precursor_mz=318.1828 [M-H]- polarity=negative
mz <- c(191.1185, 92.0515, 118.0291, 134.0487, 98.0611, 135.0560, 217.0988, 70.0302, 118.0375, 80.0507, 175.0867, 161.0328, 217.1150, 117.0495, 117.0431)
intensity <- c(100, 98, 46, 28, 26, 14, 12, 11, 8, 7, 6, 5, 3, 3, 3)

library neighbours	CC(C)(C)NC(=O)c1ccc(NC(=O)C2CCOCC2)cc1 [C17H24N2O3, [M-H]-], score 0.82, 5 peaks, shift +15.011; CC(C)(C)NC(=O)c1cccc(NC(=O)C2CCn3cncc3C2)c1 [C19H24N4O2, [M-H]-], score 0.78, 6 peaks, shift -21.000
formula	C17H25N3O3
smiles	C1CCN(C(=O)Nc2cccc(C(=O)NC(C)(C)C)c2)CC1O
instrument	Bruker timsTOF Pro 2
collision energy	60 eV
ccs	185.9
